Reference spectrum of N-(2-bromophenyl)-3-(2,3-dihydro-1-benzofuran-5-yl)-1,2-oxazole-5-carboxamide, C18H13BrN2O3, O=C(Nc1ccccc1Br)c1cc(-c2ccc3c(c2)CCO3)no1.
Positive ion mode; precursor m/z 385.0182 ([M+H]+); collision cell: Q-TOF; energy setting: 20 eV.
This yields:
136.0750 5
146.0609 37 C9H8NO+
158.0595 7 C10H8NO+
171.9767 3 C6H7BrN+
181.9605 11 C7H5BrN+
186.0553 31 C11H8NO2+
188.0717 6 C11H10NO2+
251.0933 10
385.0185 100 C18H14BrN2O3+
Ion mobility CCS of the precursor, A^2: 186.3
